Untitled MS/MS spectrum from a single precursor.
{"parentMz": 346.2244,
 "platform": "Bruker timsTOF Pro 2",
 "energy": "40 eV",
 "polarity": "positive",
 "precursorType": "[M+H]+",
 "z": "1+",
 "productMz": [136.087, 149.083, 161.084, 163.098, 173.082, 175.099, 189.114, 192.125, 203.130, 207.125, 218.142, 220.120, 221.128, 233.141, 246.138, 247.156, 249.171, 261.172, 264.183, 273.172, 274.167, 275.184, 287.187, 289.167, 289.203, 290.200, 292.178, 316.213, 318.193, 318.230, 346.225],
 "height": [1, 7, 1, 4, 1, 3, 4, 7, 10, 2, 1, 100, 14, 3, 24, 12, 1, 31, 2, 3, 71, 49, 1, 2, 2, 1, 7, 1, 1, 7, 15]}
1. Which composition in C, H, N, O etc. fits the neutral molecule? C18H27N5O2
2. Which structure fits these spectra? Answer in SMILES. C1CN(c2cc(N3CCC(OC4CCC4)CC3)ncn2)CC(=O)N1C
